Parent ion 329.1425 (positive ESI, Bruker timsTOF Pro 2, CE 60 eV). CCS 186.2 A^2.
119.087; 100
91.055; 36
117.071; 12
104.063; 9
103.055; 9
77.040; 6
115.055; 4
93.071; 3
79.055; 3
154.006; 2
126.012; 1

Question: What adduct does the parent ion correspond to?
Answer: [M+H]+
Question: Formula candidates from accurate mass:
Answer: C14H18F2N4O3 (+1.6 ppm), C19H21ClN2O (+3.0 ppm), C10H25N4O4PS (+5.5 ppm), C14H27ClFO3P (-5.5 ppm), C11H22F2N4O3S (-8.7 ppm); 50 CHNOPSFCl formulas within 10 ppm
Question: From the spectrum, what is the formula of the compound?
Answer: C19H21ClN2O
Question: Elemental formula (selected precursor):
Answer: C19H22ClN2O+
Question: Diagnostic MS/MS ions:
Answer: 91.055 = benzyl/tropylium; 77.040 = phenyl
Question: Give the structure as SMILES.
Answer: Cc1cccc(C)c1CNc1ccc(C(=O)NC2CC2)c(Cl)c1
Question: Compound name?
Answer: 2-chloro-N-cyclopropyl-4-{[(2,6-dimethylphenyl)methyl]amino}benzamide
